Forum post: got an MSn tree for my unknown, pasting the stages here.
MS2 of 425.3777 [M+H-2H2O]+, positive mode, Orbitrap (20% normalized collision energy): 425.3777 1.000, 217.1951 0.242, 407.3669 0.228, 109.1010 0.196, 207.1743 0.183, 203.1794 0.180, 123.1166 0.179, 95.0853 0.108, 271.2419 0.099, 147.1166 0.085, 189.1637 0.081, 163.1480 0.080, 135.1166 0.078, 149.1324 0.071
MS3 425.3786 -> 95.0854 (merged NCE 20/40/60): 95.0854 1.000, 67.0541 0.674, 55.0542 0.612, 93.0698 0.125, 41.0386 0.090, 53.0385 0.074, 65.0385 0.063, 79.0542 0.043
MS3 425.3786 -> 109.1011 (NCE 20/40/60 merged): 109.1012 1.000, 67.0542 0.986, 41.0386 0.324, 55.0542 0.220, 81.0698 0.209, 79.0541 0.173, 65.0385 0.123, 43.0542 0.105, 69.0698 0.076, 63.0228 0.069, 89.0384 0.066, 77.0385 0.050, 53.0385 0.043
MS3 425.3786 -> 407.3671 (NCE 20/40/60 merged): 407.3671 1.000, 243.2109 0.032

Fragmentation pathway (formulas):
C30H49O+ -(C23H38O)-> C7H11+
C30H49O+ -(C22H36O)-> C8H13+
C30H49O+ -(H2O)-> C30H47+
{"formula": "C30H52O3", "name": "Protopanaxadiol", "smiles": "CC(C)=CCCC(C)(O)C1CCC2(C)C1C(O)CC1C3(C)CCC(O)C(C)(C)C3CCC12C"}
